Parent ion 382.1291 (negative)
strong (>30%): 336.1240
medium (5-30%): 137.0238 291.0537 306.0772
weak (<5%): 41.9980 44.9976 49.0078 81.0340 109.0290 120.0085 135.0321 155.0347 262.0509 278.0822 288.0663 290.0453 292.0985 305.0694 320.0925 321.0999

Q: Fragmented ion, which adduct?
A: [M+HCOO]-
Q: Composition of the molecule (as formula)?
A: C20H19NO4
Q: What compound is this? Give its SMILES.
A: COc1cc(C(=O)Nc2ccc3ccccc3c2)cc(OC)c1OC
Q: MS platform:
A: Orbitrap ID-X
Q: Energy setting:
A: stepped or merged NCE 15/20/60
